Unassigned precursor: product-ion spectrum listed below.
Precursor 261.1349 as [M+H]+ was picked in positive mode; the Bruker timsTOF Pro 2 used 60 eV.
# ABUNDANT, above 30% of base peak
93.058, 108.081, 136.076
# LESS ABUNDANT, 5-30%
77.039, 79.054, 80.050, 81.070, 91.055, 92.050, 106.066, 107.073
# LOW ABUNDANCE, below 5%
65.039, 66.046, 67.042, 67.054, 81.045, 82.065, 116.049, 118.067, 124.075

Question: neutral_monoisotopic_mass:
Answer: 260.1273
Question: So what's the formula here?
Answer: C13H16N4O2
Question: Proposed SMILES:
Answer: Cc1cc(C)c(CNC(=O)Cn2cccn2)c(=O)[nH]1
